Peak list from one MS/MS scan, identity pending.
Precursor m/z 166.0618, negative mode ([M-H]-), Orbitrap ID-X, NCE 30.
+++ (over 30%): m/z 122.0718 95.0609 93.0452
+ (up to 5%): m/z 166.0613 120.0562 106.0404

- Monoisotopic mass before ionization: 167.0695
- Which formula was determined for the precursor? C7H8N3O2-
- Determine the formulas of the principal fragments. 122.0718 C6H8N3-, 95.0609 C5H7N2-, 93.0452 C5H5N2-
- Ion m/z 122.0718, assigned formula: C6H8N3-
- So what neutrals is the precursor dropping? CO2 (carbon dioxide) to 122.0718
- Deduce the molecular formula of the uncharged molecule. C7H9N3O2
- Count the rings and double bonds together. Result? 5
- Substructure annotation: carboxylic acid; pyrimidine
- Chemical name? 2-[(6-methylpyrimidin-4-yl)amino]acetic Acid
- SMILES: Cc1cc(NCC(=O)O)ncn1
